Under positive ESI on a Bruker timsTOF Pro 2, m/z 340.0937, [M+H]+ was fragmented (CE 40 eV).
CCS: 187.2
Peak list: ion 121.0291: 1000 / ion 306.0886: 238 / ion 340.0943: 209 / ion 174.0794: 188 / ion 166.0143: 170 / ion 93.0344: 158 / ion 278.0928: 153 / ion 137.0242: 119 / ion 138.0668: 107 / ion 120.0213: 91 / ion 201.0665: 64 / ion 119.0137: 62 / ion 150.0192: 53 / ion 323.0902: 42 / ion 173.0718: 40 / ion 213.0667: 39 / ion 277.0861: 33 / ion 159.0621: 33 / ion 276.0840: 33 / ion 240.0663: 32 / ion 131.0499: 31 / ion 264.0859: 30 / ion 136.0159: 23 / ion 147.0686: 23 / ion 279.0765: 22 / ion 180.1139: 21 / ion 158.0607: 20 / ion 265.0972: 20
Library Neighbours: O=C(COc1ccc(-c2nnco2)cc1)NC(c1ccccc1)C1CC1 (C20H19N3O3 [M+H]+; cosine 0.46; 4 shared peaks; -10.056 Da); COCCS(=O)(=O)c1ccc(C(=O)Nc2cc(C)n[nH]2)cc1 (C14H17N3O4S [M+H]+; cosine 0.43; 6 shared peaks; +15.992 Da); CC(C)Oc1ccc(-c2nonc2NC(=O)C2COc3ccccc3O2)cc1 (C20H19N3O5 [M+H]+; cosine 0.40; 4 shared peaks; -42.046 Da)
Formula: C17H13N3O5
Precursor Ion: C17H14N3O5+
Fragments: 306.0886 C17H12N3O3+; 278.0928 C16H12N3O2+; 201.0665 C11H9N2O2+; 174.0794 C10H10N2O+; 166.0143 C7H4NO4+; 121.0291 C7H5O2+; 119.0137 C7H3O2+; 93.0344 C6H5O+
Smiles: Cc1cnc(-c2cccc(NC(=O)c3ccc([N+](=O)[O-])c(O)c3)c2)o1
